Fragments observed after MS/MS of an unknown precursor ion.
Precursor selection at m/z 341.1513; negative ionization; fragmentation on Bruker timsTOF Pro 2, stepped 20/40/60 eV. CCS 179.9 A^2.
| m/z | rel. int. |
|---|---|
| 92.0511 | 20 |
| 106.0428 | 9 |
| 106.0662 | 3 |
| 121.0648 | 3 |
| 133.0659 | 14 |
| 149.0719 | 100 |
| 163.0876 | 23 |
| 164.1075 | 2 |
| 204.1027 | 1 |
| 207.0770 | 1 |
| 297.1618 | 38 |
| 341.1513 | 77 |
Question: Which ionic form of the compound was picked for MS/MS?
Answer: [M-H]-
Question: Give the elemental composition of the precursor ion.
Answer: C19H21N2O4-
Question: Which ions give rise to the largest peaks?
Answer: 297.1618 C18H21N2O2-, 163.0876 C9H11N2O-, 149.0719 C8H9N2O-, 133.0659 C9H9O-, 121.0648 C8H9O-, 106.0428 C7H6O-, 92.0511 C6H6N-
Question: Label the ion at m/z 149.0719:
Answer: C8H9N2O-
Question: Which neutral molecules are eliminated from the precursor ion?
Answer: CO2 (carbon dioxide) to 297.1618
Question: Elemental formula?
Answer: C19H22N2O4
Question: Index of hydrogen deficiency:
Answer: 10
Question: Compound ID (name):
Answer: 6-{[1-(2-methoxyphenyl)propan-2-yl](methyl)carbamoyl}-2-methylpyridine-3-carboxylic acid
Question: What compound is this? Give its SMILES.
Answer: COc1ccccc1CC(C)N(C)C(=O)c1ccc(C(=O)O)c(C)n1
